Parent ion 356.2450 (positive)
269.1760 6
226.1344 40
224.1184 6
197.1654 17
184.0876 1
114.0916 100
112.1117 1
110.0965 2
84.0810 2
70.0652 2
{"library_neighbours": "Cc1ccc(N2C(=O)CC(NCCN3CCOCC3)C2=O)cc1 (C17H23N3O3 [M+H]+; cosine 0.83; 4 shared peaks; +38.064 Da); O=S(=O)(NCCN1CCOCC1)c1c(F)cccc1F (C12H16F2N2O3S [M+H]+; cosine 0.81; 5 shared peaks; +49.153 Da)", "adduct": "[M+H]+", "neutral_mass": "355.2372", "formula": "C20H29N5O", "fragments": "226.1344 C14H16N3+, 197.1654 C11H21N2O+, 114.0916 C6H12NO+", "smiles": "Cc1ccc2ncnc(NC3CCCN(CCN4CCOCC4)C3)c2c1", "instrument": "Bruker timsTOF Pro 2", "collision_energy": "40 eV", "ccs": "185.3"}
